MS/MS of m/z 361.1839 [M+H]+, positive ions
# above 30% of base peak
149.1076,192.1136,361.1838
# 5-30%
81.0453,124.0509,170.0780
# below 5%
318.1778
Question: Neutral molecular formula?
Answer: C19H22F2N4O
Question: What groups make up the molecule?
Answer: urea; benzene ring; pyrazole; aryl fluoride
Question: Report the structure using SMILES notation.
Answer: O=C(NCc1ccn(C2CCCC2)n1)N1CCc2c(F)cc(F)cc2C1
Question: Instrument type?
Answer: Bruker timsTOF Pro 2
Question: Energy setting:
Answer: 20 eV
Question: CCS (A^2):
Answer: 187.1
